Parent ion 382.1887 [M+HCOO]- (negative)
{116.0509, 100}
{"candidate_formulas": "C19H23N5O (+0.7 ppm), C15H28FNO6 (+1.3 ppm), C13H25F2N5O3 (-6.1 ppm), C13H28ClN5O3 (+7.2 ppm); 23 CHNOPSFCl formulas within 10 ppm", "formula": "C19H23N5O", "groups": "nitrile, urea, benzene ring, piperidine, pyrazole", "smiles": "Cn1nccc1C1CCCCN1C(=O)NCCc1cccc(C#N)c1", "name": "N-[2-(3-cyanophenyl)ethyl]-2-(1-methyl-1H-pyrazol-5-yl)piperidine-1-carboxamide", "instrument": "Bruker timsTOF Pro 2", "collision_energy": "60 eV", "ccs": "191.3"}
